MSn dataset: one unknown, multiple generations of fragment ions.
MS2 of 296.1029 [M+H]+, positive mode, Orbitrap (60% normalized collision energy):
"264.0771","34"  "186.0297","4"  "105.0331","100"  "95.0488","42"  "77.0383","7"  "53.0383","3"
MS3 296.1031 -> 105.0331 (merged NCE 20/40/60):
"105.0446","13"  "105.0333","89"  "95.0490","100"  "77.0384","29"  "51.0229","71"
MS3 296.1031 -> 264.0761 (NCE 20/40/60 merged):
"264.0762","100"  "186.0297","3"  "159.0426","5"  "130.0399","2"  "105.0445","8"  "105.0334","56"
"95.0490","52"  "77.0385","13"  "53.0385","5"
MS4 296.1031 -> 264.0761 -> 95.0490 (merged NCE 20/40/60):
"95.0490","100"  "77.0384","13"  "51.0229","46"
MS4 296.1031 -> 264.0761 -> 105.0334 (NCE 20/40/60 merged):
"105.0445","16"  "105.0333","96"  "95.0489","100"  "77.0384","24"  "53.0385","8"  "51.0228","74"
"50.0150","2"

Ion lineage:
C16H14N3O3+ -(C9H9N3O2)-> C7H5O+
C16H14N3O3+ -(CH4O)-> C15H10N3O2+ -(C8H5N3O)-> C7H5O+
Proposed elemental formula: C16H13N3O3. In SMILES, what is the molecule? c1(NC(=O)OC)nc2ccc(C(=O)c3ccccc3)cc2[nH]1. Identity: mebendazole.
